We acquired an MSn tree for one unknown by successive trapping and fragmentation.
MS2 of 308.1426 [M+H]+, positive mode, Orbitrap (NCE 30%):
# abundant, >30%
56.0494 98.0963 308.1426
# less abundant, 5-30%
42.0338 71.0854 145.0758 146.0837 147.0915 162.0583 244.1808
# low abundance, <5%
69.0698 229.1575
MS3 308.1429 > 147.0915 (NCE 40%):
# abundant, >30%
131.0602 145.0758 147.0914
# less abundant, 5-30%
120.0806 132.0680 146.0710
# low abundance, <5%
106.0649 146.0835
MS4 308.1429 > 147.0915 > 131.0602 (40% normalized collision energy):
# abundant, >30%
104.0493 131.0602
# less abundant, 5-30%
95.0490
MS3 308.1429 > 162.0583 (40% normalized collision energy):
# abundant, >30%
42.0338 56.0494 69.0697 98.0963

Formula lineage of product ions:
C15H22N3O2S+ -(C6H11NO2S)-> C9H11N2+ -(CH4)-> C8H7N2+
C15H22N3O2S+ -(C9H10N2)-> C6H12NO2S+
Q: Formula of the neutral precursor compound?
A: C15H21N3O2S
Q: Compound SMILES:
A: Cc1cc2ncn(S(=O)(=O)N3CCC(C)CC3)c2cc1C
